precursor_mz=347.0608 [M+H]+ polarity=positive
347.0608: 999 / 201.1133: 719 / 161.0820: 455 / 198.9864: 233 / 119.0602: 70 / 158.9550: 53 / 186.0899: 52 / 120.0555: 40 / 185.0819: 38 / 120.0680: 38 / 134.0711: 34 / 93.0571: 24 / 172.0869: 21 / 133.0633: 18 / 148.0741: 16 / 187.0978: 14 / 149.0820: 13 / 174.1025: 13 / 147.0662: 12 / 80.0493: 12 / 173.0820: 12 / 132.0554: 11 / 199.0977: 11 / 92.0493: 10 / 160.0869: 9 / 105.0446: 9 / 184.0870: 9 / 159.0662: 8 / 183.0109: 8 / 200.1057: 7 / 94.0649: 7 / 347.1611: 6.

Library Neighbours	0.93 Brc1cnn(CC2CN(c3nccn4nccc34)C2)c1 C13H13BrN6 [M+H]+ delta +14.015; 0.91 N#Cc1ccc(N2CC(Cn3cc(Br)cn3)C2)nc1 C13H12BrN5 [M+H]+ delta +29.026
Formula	C14H15BrN6
Fragments	201.1133 C11H13N4+, 198.9864 C7H8BrN2+, 186.0899 C10H10N4+, 185.0819 C10H9N4+, 161.0820 C8H9N4+, 158.9550 C4H4BrN2+, 120.0555 C6H6N3+, 119.0602 C7H7N2+
Smiles	c1ccc2nc(N3CC(Cn4cc(Br)cn4)C3)n(C)c2n1
Instrument	Orbitrap ID-X
Collision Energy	NCE 20/45/60 merged
